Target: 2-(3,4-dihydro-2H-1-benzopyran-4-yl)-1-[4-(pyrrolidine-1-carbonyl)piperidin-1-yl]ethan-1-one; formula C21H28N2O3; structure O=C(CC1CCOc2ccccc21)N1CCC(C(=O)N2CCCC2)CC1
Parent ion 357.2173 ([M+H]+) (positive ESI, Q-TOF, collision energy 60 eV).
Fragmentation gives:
above 30% of base peak | 84.0820 [C5H10N+], 105.0707 [C8H9+], 112.0765 [C6H10NO+], 133.0658 [C9H9O+]
5-30% | 72.0822 [C4H10N+], 77.0397 [C6H5+], 79.0554 [C6H7+], 94.0662 [C6H8N+], 103.0553 [C8H7+], 131.0503 [C9H7O+]
below 5% | 91.0552 [C7H7+], 166.1220, 183.1503 [C10H19N2O+]
Ion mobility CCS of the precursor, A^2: 187.4
